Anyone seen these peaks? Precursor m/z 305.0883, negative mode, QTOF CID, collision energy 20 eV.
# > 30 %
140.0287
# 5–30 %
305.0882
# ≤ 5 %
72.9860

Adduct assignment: [M-H]-. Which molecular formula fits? C14H15FN4OS. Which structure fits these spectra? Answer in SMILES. O=C(NCCc1cccc(F)c1)Nc1nnc(C2CC2)s1.
